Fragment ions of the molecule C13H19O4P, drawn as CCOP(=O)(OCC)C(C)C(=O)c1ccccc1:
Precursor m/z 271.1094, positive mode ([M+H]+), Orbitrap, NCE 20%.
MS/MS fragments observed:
215.0468 Th, 100;
243.0781 Th, 42;
117.0698 Th, 16;
271.1095 Th, 16;
197.0361 Th, 14;
98.9841 Th, 6;
225.0674 Th, 5;
136.9998 Th, 3
